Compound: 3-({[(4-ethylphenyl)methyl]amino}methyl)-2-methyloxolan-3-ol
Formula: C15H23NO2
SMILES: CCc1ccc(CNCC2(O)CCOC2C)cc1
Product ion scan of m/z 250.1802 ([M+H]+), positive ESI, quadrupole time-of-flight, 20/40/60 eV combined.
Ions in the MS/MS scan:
#1 77.0387	7 <C6H5+>
#2 78.0468	3 <C6H6+>
#3 79.0545	2 <C6H7+>
#4 91.0549	34 <C7H7+>
#5 103.0551	7 <C8H7+>
#6 104.0629	12 <C8H8+>
#7 115.0548	3 <C9H7+>
#8 117.0703	9 <C9H9+>
#9 119.0864	100 <C9H11+>
#10 250.1807	5 <C15H24NO2+>
